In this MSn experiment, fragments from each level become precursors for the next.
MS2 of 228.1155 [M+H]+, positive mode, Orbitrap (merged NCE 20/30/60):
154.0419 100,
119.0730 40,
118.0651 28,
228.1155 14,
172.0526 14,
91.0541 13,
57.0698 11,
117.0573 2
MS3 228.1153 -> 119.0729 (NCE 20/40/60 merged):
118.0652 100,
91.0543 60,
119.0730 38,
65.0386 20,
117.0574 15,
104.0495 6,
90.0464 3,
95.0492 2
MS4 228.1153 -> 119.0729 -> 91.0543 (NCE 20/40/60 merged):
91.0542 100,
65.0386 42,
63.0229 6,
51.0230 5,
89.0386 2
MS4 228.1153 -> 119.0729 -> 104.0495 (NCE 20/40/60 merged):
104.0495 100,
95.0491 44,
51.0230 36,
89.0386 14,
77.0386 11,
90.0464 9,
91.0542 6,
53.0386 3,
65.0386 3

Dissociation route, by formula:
C12H19ClNO+ -(C4H10ClO)-> C8H9N+ -(CH2N)-> C7H7+
C12H19ClNO+ -(C4H10ClO)-> C8H9N+ -(CH3)-> C7H6N+
Formula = C12H18ClNO
Class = Benzene and substituted derivatives / Halobenzenes
Smiles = CC(C)(C)NCC(O)c1ccccc1Cl
Name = 2-(tert-butylamino)-1-(2-chlorophenyl)ethanol
